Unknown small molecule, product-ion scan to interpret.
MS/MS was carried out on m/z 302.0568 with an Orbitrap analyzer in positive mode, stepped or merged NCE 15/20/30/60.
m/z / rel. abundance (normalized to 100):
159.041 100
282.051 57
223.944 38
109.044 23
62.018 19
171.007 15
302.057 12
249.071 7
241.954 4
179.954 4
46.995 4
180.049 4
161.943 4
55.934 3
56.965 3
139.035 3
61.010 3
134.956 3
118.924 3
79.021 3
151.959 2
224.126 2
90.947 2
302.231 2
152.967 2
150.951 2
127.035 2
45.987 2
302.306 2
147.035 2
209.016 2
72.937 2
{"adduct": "[M+H]+", "formula": "C12H10F3N3OS", "groups": "thioether, benzene ring, trifluoromethyl", "smiles": "Cc1n[nH]c(SCc2cccc(C(F)(F)F)c2)nc1=O"}
